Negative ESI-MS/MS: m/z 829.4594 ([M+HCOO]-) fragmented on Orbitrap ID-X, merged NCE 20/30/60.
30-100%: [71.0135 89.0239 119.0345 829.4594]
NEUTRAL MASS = 784.4609
FORMULA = C41H68O14
CLASS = Steroidal glycosides
SMILES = CC(C)(O)C1CCC(C)(C2C(O)CC3(C)C4CC(OC5OC(CO)C(O)C(O)C5O)C5C(C)(C)C(OC6OCC(O)C(O)C6O)CCC56CC46CCC23C)O1
NAME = Astragaloside IV
MAIN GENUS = Astragalus
